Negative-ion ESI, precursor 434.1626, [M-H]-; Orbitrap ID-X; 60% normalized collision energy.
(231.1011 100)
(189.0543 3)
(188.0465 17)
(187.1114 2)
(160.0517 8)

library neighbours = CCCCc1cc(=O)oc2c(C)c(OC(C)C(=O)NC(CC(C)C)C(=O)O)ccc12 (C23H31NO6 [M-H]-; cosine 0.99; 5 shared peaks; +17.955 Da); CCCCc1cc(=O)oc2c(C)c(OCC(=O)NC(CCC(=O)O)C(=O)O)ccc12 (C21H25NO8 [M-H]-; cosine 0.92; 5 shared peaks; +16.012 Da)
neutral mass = 435.1716
formula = C22H29NO6S
precursor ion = C22H28NO6S-
class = Carboxylic acids and derivatives
smiles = c1(OC(C)C(=O)NC(CCSC)C(=O)O)ccc2c(CCCC)cc(=O)oc2c1C
name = EiM07-16990
